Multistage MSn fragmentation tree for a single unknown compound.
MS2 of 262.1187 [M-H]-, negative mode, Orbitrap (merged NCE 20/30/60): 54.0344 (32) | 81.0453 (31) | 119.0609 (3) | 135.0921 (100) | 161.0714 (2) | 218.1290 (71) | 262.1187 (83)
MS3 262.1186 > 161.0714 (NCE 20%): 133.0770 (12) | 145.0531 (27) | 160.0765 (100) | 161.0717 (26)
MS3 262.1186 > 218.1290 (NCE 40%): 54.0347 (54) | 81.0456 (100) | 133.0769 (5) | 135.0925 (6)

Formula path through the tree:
C13H16N3O3- -(C4H7NO2)-> C9H9N2O-
C13H16N3O3- -(CO2)-> C12H16N3O-
1. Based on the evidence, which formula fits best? C13H17N3O3
2. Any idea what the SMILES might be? Cn1nccc1C1C(C(=O)O)CCC(=O)N1C1CC1
